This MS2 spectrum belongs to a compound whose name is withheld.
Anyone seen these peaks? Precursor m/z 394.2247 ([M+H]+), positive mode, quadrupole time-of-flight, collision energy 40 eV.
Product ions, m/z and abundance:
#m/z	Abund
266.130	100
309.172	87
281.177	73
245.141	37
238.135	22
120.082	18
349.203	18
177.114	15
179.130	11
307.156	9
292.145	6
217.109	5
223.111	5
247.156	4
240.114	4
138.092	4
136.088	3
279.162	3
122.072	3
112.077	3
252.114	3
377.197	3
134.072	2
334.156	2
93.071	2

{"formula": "C22H27N5O2", "groups": "amide; primary amine; aniline nitrogen; benzene ring; pyridine; piperazine", "smiles": "c1(N2CCN(C(=O)C3CC3)CC2)ccc(NC(=O)C(N)c2ccccc2C)cn1"}
